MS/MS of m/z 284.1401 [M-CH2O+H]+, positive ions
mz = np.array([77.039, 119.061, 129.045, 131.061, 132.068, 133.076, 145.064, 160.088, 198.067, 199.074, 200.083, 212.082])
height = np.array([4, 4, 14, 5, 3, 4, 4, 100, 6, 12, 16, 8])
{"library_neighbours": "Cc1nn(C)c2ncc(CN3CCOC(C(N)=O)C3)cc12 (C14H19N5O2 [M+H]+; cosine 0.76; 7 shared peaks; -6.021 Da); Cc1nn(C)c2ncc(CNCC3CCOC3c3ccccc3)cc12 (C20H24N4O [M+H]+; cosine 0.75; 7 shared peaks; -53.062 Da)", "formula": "C17H19N3O3", "diagnostic_ions": "77.039 = phenyl", "rdbe": "10", "smiles": "Cc1nn(-c2ccccc2)cc1C(=O)NC1CCC(C(=O)O)C1", "instrument": "Bruker timsTOF Pro 2", "collision_energy": "40 eV", "ccs": "166.6"}
